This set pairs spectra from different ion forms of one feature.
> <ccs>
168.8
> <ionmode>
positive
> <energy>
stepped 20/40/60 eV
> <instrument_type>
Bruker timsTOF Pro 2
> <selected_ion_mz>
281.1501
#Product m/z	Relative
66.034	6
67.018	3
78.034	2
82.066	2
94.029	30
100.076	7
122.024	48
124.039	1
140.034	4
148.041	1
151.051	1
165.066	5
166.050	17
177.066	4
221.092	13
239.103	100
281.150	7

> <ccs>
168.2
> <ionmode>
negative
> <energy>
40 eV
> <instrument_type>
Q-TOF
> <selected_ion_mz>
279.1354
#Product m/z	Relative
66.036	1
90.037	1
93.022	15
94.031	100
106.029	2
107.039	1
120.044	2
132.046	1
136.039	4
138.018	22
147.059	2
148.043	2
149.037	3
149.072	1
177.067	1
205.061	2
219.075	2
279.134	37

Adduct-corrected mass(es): 280.1428 from 281.1501 as [M+H]+; 280.1427 from 279.1354 as [M-H]-.
Q: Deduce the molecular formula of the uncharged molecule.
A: C14H20N2O4
Q: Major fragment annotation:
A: from the [M-H]- precursor, 149.037 C7H5N2O2-; 136.039 C7H6NO2-; 94.031 C5H4NO-; 93.022 C5H3NO-
Q: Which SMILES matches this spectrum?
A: CC(C)OCC1CN(C(=O)c2cc[nH]c(=O)c2)CCO1
Q: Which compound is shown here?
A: 4-{2-[(propan-2-yloxy)methyl]morpholine-4-carbonyl}-1,2-dihydropyridin-2-one
